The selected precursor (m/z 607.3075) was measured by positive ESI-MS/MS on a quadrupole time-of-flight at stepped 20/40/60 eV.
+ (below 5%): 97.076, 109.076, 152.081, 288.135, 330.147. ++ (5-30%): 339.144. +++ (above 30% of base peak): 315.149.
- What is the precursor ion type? [2M+Na]+
- MolecularFormula: C16H21FN2O2
- Functional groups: amide, lactam, benzene ring, aryl fluoride
- Resolved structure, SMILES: CCC(C(=O)N1CCCNC(=O)C1C)c1ccc(F)cc1
